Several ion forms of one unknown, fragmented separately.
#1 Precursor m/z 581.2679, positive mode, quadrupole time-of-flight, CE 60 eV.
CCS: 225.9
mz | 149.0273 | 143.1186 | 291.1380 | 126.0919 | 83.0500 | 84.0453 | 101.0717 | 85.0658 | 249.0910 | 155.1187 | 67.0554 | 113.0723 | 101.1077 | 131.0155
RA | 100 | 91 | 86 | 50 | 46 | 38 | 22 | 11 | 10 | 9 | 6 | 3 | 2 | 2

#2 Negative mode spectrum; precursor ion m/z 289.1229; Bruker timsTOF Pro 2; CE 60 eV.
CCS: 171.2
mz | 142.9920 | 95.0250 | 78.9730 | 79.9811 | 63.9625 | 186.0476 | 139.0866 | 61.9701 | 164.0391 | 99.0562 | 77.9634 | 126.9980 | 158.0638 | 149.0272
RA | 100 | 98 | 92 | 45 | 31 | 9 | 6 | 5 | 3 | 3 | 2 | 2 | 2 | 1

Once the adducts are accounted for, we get 290.1303 from 581.2679 as [2M+H]+; 290.1302 from 289.1229 as [M-H]-.
Q: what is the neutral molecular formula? C12H22N2O4S. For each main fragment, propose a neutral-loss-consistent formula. from the [2M+H]+ precursor, 149.0273 C5H9O3S+; 143.1186 C7H15N2O+; 126.0919 C7H12NO+; 84.0453 C4H6NO+; 83.0500 C5H7O+. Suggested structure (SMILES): CC(C)N1CC(NS(=O)(=O)CC2CCOC2)CC1=O.
